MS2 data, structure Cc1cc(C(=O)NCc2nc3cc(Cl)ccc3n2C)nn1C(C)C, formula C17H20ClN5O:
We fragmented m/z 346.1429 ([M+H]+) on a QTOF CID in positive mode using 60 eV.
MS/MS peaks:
{"masses": [99.0002,109.0404,111.0003,116.0504,117.0579,126.0110,137.0032,143.0610,144.0687,163.0064,164.0131,179.0375], "heights": [4,100,5,3,6,5,9,7,12,4,6,48], "ann": ["","C5H5N2O+","","C8H6N+","","","","C9H7N2+","C9H8N2+","C8H4ClN2+","","C9H8ClN2+"]}
Collision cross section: 190.8
